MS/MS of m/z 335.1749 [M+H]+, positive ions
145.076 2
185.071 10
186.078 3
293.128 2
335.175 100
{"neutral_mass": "334.1681", "formula": "C21H22N2O2", "fragments": "185.071 C11H9N2O+", "groups": "amide; benzene ring; pyridine", "smiles": "Cc1ccc(C(C)C)c(OCC(=O)Nc2cccc3ncccc23)c1", "name": "2-(2-isopropyl-5-methylphenoxy)-N-(5-quinolinyl)acetamide", "instrument": "Orbitrap ID-X", "collision_energy": "NCE 20"}
